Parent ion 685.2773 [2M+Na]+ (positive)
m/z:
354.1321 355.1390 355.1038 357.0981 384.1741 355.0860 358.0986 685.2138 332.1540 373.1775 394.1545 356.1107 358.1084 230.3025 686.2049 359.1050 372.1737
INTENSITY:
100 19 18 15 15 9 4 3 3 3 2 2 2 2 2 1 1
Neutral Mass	331.1445
Formula	C16H18FN5O2
Precursor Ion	C32H36F2N10NaO4+
Instrument	Bruker timsTOF Pro 2
Collision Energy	20 eV
Ccs	238.5
